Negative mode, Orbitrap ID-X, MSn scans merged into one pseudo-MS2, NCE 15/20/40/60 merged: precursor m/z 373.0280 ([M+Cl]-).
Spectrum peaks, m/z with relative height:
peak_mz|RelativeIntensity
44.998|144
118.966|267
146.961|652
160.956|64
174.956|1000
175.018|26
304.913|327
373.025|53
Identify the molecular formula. C16H16Cl2N2O2. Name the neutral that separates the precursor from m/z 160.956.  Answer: C10H13ClN2O. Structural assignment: O=C(CCCOc1ccc(Cl)cc1Cl)NCc1ccncc1. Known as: 4-(2,4-dichlorophenoxy)-N-(pyridin-4-ylmethyl)butanamide.
